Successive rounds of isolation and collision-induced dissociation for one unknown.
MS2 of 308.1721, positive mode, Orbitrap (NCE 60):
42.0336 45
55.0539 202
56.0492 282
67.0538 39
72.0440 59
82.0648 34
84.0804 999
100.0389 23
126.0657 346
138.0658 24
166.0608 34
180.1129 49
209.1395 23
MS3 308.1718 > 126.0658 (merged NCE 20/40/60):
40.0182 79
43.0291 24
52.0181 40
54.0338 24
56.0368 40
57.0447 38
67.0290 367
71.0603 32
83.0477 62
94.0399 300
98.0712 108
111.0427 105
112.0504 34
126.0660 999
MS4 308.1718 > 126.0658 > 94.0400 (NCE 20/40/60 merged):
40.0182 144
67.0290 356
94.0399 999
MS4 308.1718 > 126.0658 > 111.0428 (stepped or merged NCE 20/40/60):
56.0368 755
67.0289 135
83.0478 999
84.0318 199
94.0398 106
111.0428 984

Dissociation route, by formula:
C14H22N5O3+ -(C9H14N2O2)-> C5H8N3O+ -(CH4O)-> C4H4N3+
C14H22N5O3+ -(C9H14N2O2)-> C5H8N3O+ -(CH3)-> C4H5N3O+
Adduct	[M+H]+
Formula	C14H21N5O3
Smiles	COc1nccnc1NC1CCN(C(=O)CNC(C)=O)CC1
Name	N-(2-{4-[(3-METHOXYPYRAZIN-2-YL)AMINO]PIPERIDIN-1-YL}-2-OXOETHYL)ACETAMIDE
